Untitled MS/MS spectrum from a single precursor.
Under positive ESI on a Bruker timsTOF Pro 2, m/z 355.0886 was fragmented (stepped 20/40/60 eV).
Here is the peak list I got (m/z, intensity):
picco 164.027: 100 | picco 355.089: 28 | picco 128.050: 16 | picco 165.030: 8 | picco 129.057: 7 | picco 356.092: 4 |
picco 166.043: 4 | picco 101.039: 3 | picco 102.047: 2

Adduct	[M+H]+
Formula	C16H19ClN2O3S
Name	2-(6-chloro-1H-indol-1-yl)-1-[3-(methanesulfonylmethyl)pyrrolidin-1-yl]ethan-1-one
Smiles	CS(=O)(=O)CC1CCN(C(=O)Cn2ccc3ccc(Cl)cc32)C1
